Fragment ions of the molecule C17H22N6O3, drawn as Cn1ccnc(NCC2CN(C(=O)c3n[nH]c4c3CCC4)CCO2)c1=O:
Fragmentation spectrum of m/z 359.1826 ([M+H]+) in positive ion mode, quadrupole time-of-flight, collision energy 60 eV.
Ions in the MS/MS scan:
strong (>30%): 135.056 [C7H7N2O+]
medium (5-30%): 77.038 80.049 [C5H6N+] 111.056 [C5H7N2O+] 138.066 [C6H8N3O+] 164.082 [C8H10N3O+] 182.093 [C8H12N3O2+]
weak (<5%): 83.060 [C4H7N2+] 100.075 [C5H10NO+] 126.066 [C5H8N3O+] 134.072 [C7H8N3+] 225.135 [C10H17N4O2+]
